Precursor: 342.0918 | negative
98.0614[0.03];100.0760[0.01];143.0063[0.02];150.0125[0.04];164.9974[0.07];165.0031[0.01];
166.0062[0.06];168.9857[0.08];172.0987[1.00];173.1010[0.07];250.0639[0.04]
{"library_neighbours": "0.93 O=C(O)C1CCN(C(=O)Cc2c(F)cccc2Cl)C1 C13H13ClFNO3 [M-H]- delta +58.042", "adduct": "[M-H]-", "neutral_mass": "343.0987", "candidate_formulas": "C15H11F2N7O (-0.7 ppm), C16H19ClFNO4 (+1.2 ppm), C12H18ClN7OS (+2.5 ppm), C10H14FN9O2S (+4.5 ppm); 76 CHNOPSFCl formulas within 10 ppm", "formula": "C16H19ClFNO4", "fragments": "250.0639 C13H13ClNO2-, 172.0987 C8H14NO3-, 168.9857 C8H3ClFO-, 166.0062 C8H5ClNO-, 98.0614 C5H8NO-", "groups": "carboxylic acid; amide; benzene ring; aryl fluoride; aryl chloride", "smiles": "O=C(O)CCN(CC1CCCO1)C(=O)Cc1c(F)cccc1Cl", "name": "3-[2-(2-chloro-6-fluorophenyl)-N-[(oxolan-2-yl)methyl]acetamido]propanoic acid", "instrument": "Bruker timsTOF Pro 2", "collision_energy": "40 eV", "ccs": "182.4"}
